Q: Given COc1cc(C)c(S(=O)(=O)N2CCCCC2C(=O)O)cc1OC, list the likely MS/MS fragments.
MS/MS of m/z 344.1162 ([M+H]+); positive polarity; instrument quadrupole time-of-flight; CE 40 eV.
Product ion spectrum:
151.0760   100 C9H11O2+ | 136.0523   39 C8H8O2+ | 84.0806   25 C5H10N+ | 167.0710   25 | 121.0288   10 | 108.0572   7 C7H8O+ | 139.0760   5 C8H11O2+ | 107.0499   5 C7H7O+ | 91.0540   4 C7H7+ | 78.0462   3 C6H6+ | 80.0621   2 C6H8+ | 79.0541   2 C6H7+
Ion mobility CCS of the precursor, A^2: 173.2
